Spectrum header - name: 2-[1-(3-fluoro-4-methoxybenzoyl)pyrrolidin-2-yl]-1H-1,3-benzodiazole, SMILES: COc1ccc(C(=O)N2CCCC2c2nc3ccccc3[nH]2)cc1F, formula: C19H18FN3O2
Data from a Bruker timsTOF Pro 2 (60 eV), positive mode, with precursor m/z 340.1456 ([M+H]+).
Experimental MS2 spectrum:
74.015 (4), 75.023 (7), 77.039 (30), 82.021 (3), 92.050 (3), 95.029 (58), 97.045 (13), 110.016 (25), 119.061 (8), 125.040 (49), 129.058 (2), 131.061 (5), 132.068 (5), 153.035 (100), 155.060 (4), 156.069 (66), 169.076 (11), 171.092 (35)
CCS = 185.1
